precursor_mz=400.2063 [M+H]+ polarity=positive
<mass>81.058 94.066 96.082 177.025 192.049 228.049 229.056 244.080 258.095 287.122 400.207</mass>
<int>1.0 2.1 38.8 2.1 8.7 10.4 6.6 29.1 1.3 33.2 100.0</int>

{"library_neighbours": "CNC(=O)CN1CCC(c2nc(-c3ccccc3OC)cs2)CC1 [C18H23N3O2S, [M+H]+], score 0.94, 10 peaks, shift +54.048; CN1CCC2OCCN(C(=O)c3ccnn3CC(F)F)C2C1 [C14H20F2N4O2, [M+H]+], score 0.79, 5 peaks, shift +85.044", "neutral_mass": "399.1980", "formula": "C22H29N3O2S", "rdbe": "10", "smiles": "COc1ccccc1-c1csc(C2CCN(CC(=O)NC3CCCC3)CC2)n1", "instrument": "Bruker timsTOF Pro 2", "collision_energy": "20/40/60 eV combined", "ccs": "194.8"}
